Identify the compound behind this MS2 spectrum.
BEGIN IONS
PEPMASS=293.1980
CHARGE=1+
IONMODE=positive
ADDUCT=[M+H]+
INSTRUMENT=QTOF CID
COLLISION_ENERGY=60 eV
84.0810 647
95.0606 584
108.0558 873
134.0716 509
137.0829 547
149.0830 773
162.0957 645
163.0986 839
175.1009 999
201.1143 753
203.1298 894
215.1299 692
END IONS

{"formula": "C15H24N4O2", "smiles": "Cc1cnc(N2CCCC2CO)nc1N1CCCC1CO"}
